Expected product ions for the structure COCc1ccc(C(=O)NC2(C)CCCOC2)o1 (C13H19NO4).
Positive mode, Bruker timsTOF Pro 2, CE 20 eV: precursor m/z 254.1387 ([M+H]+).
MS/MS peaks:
Mass,Height,ion
156.0665,999,C7H10NO3+
254.1395,956,C13H20NO4+
124.0399,522,C6H6NO2+
99.0811,436,C6H11O+
139.0399,74,C7H7O3+
222.1125,46,C12H16NO3+
